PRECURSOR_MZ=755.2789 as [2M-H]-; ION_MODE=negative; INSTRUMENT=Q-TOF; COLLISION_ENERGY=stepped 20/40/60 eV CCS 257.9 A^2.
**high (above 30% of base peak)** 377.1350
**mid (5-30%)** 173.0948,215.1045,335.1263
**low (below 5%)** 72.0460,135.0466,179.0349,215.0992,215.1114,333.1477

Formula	C18H22N2O7
Smiles	CC(=O)N(CC(=O)O)CC1CN(C(=O)Cc2ccc3c(c2)OCO3)CCO1
Name	2-[N-({4-[2-(1,3-dioxaindan-5-yl)acetyl]morpholin-2-yl}methyl)acetamido]acetic acid
